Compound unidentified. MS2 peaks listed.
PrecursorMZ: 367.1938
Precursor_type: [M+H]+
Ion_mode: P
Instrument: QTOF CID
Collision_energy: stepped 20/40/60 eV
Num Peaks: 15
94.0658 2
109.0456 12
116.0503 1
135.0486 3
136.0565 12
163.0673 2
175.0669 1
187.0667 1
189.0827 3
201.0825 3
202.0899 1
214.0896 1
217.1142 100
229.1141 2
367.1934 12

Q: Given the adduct [M+H]+, what is the neutral mass? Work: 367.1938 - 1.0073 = 366.1865 Da.
Formula: C21H23FN4O, +2.6 ppm, RDBE 12 (one of 55 candidates at 10 ppm).
Reading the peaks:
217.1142 C13H14FN2+, loss of C8H10N2O
109.0456 C7H6F+, loss of C14H18N4O; fluorobenzyl
Confirmed: CC1CC(C#N)(C(=O)N2CC(C)(C)C2c2nccn2-c2ccc(F)cc2)C1 (C21H23FN4O).
